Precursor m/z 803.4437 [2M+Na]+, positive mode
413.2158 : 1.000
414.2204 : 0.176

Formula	C20H30N4O4
Fragments	413.2158 C20H30N4NaO4+
Rdbe	8
Instrument	Bruker timsTOF Pro 2
Collision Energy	20/40/60 eV combined
Ccs	265.3
